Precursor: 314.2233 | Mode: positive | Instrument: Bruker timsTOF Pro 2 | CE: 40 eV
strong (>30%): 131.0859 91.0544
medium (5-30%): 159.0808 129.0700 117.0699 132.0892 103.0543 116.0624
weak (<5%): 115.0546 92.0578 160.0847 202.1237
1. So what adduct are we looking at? [M+H]+
2. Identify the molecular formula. C19H27N3O
3. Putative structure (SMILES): O=C(N1CCN(C2CCNC2)CC1)C1(Cc2ccccc2)CC1
